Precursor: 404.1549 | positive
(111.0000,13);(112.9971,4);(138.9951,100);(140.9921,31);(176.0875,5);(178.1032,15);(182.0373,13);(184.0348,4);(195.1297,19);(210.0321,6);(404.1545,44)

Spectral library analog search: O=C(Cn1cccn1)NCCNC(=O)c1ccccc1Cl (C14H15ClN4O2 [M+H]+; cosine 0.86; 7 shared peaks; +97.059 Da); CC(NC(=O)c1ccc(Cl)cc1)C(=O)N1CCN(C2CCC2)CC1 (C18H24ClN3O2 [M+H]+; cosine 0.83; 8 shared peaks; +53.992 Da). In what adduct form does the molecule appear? [M+H]+. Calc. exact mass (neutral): 403.1463. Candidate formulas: C21H23ClFN3O2 (+3.3 ppm), C13H21N7O8 (+6.1 ppm), C11H23F2N7O5S (+6.6 ppm), C26H23ClFN (-6.7 ppm); 122 CHNOPSFCl formulas within 10 ppm. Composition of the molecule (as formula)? C21H23ClFN3O2. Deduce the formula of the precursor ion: C21H24ClFN3O2+. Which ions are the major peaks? 210.0321 C10H9ClNO2+; 195.1297 C11H16FN2+; 178.1032 C11H13FN+; 176.0875 C11H11FN+; 111.0000 C6H4Cl+. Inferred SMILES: CC(NC(=O)c1ccccc1Cl)C(=O)NCC1CCN(c2ccc(F)cc2)C1. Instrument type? Bruker timsTOF Pro 2. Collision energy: 20/40/60 eV combined. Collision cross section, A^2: 189.8.
